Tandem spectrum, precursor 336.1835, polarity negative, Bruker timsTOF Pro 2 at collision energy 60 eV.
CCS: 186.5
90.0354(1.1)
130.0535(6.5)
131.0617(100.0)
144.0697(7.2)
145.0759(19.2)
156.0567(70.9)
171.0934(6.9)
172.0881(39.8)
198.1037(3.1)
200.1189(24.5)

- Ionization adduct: [M-H]-
- Computed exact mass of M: 337.1903
- Formula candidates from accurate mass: C19H23N5O (+1.5 ppm), C11H24F5N5O (+2.0 ppm), C13H25F2N5O3 (-5.2 ppm), C16H29F2NO2S (+6.1 ppm); 23 CHNOPSFCl formulas within 10 ppm
- Proposed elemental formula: C19H23N5O
- Label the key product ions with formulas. 172.0881 C10H10N3-, 156.0567 C9H6N3-, 131.0617 C8H7N2-
- Annotation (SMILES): Cc1ccc2[nH]c(C3CCCN3C(=O)Cc3c(C)n[nH]c3C)nc2c1
- What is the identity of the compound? 2-(3,5-dimethyl-1H-pyrazol-4-yl)-1-[2-(5-methyl-1H-1,3-benzodiazol-2-yl)pyrrolidin-1-yl]ethan-1-one
